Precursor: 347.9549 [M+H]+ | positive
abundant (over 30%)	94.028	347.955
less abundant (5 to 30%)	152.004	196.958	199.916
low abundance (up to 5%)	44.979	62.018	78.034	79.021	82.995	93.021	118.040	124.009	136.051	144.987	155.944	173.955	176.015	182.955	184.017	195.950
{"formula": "C12H6BrN5OS", "groups": "pyridine, furan, aryl bromide", "smiles": "Brc1cncc(-c2nn3c(-c4ccco4)nnc3s2)c1", "instrument": "Orbitrap ID-X", "collision_energy": "merged NCE 20/45/60"}
